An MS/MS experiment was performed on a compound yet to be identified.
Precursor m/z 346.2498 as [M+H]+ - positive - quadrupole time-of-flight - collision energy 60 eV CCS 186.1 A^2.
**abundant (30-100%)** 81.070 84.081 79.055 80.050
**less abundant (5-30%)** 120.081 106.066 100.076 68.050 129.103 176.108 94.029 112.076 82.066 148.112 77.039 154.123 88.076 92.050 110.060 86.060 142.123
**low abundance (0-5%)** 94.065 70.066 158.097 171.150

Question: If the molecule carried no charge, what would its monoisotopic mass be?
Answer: 345.2416
Question: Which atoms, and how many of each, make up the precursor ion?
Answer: C20H32N3O2+
Question: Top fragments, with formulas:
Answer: 120.081 C8H10N+; 84.081 C5H10N+; 81.070 C6H9+; 80.050 C5H6N+; 79.055 C6H7+
Question: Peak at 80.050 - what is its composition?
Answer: C5H6N+
Question: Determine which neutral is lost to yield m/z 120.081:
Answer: C12H22N2O2
Question: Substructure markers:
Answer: 100.076 = methylene-morpholinium
Question: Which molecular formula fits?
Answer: C20H31N3O2
Question: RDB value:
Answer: 7
Question: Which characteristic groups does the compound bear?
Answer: amide, tertiary amine, morpholine, pyrrolidine
Question: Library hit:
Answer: 4-{4-methyl-1-[4-(1H-pyrrol-1-yl)cyclohexanecarbonyl]pyrrolidin-3-yl}morpholine
Question: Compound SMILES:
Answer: CC1CN(C(=O)C2CCC(n3cccc3)CC2)CC1N1CCOCC1
